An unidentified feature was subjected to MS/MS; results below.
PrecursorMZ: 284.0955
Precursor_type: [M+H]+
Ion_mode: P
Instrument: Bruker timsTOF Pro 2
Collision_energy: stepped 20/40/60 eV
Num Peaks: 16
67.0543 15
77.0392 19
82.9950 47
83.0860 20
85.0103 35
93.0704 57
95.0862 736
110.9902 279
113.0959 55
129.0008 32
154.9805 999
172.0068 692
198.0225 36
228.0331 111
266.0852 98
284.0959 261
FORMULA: C13H17NO4S
SMILES: CCC1CC(NC(=O)c2ccc(C(=O)O)s2)CCO1
NAME: 5-[(2-ethyloxan-4-yl)carbamoyl]thiophene-2-carboxylic acid
